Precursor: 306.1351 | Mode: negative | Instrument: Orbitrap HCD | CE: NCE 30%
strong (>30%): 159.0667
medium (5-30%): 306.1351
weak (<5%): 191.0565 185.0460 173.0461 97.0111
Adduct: [M-H]-
Formula: C17H17N5O
Groups: amide, benzene ring, pyridine
Name: N~1~-(3,5-DIMETHYLPHENYL)-2-[3-(2-PYRIDYL)-1H-1,2,4-TRIAZOL-5-YL]ACETAMIDE
Smiles: Cc1cc(C)cc(NC(=O)Cc2nc(-c3ccccn3)n[nH]2)c1
